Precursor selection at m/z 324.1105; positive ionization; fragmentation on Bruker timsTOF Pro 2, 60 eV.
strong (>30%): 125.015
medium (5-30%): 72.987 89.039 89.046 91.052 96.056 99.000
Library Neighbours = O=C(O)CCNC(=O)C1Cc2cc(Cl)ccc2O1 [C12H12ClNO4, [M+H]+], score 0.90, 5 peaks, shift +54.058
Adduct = [M+H]+
Candidate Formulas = C9H19F2NO9 (+1.3 ppm), C15H18ClN3O3 (-1.4 ppm), C13H17N5O3S (-6.1 ppm), C16H16ClF2N3 (+9.7 ppm); 55 CHNOPSFCl formulas within 10 ppm
Formula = C15H18ClN3O3
Fragments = 125.015 C7H6Cl+; 99.000 C5H4Cl+; 89.039 C7H5+
Rdbe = 8
Smiles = COc1ccc(Cl)cc1CNC(=O)N1CC(=O)N(C2CC2)C1
Name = N-[(5-chloro-2-methoxyphenyl)methyl]-3-cyclopropyl-4-oxoimidazolidine-1-carboxamide
